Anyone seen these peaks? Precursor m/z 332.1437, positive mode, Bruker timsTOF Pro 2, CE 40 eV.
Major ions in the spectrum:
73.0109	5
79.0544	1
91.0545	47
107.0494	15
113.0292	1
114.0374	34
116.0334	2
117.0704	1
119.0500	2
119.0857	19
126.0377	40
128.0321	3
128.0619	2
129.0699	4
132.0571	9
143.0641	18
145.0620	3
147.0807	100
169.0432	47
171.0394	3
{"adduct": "[M+H]+", "formula": "C17H21N3O2S", "groups": "urea, benzene ring, thiazole", "smiles": "Cc1cnc(CCNC(=O)NC2CCCOc3ccccc32)s1", "name": "3-[2-(5-methyl-1,3-thiazol-2-yl)ethyl]-1-(2,3,4,5-tetrahydro-1-benzoxepin-5-yl)urea"}
